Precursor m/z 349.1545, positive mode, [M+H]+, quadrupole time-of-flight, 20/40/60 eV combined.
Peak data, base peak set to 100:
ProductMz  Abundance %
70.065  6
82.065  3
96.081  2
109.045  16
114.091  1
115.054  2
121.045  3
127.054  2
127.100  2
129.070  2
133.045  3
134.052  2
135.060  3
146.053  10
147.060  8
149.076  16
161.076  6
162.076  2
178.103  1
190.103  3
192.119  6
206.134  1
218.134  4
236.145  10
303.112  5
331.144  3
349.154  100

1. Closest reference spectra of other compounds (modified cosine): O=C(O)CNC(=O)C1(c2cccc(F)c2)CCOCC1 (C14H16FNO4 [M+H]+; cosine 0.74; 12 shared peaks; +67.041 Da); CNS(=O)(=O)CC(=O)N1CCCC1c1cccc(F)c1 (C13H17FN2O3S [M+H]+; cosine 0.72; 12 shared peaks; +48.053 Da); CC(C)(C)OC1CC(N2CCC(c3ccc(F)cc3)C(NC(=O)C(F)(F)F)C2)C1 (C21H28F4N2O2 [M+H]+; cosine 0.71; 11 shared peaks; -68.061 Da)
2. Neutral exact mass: 348.1461
3. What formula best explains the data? C16H20F4N2O2
4. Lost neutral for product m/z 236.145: C2H2F3NO
5. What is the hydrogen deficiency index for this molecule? 6
6. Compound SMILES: O=C(NC1CN(CCCO)CCC1c1ccc(F)cc1)C(F)(F)F
